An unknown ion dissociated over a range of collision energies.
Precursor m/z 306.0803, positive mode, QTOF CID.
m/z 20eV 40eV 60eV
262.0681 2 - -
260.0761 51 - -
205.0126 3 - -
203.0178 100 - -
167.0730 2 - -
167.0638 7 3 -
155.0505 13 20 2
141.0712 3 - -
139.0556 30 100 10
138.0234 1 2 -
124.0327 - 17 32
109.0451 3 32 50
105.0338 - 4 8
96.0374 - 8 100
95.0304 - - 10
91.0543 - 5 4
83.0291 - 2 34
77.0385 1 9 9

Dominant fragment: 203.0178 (C8H8FO3S+) at low energy, 96.0374 (C6H5F+) at high energy.
In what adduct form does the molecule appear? [M+H]+. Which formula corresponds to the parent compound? C12H16FNO5S. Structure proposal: COc1ccc(S(=O)(=O)N(C)C(C)C(=O)O)c(C)c1F. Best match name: 2-(N-methyl-3-fluoro-4-methoxy-2-methylbenzenesulfonamido)propanoic acid.
